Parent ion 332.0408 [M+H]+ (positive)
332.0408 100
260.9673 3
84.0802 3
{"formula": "C14H19BrClNO", "precursor_ion": "C14H20BrClNO+", "groups": "tertiary amine; benzene ring; pyrrolidine; aryl chloride; aryl bromide", "smiles": "Clc1cc(Br)ccc1OCCCCN1CCCC1", "instrument": "Orbitrap ID-X", "collision_energy": "20% (normalized)"}
